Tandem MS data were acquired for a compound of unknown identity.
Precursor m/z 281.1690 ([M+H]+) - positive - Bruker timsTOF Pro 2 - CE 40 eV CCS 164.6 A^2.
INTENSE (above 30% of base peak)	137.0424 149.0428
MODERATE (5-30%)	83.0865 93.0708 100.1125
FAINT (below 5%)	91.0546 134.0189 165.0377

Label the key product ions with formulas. 149.0428 C9H9S+, 137.0424 C8H9S+, 100.1125 C6H14N+. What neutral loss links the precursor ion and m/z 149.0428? C6H16N2O. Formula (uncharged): C15H24N2OS. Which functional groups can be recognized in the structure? amide, primary amine, thioether, benzene ring. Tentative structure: Cc1ccccc1SCC(=O)NC(C)(CN)C(C)C.
